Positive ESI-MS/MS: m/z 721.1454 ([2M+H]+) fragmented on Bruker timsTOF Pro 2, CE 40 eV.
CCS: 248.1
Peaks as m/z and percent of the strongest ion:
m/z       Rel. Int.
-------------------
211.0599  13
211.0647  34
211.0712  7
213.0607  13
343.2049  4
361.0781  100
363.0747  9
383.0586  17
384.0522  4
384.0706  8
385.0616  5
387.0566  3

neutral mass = 360.0699
formula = C18H17ClN2O2S
